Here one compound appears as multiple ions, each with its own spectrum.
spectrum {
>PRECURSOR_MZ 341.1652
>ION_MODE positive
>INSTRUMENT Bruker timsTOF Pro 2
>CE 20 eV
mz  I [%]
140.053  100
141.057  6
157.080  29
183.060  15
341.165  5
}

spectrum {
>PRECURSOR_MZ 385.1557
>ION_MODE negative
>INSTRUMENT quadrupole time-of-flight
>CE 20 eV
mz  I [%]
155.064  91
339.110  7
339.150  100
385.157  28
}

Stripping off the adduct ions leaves 340.1579 from 341.1652 as [M+H]+; 340.1575 from 385.1557 as [M+HCOO]-.
Formula	C15H24N4O3S
Fragments	from the [M+H]+ precursor, 183.060 C8H11N2OS+; 157.080 C7H13N2S+; 140.053 C7H10NS+
Smiles	CCc1nc(C(C)NC(=O)NC2CCN(C(=O)OC)CC2)cs1
